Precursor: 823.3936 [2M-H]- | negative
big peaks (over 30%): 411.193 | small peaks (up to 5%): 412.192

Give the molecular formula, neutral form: C23H28N2O5. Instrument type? Bruker timsTOF Pro 2. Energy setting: 20/40/60 eV combined. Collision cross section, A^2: 277.5.
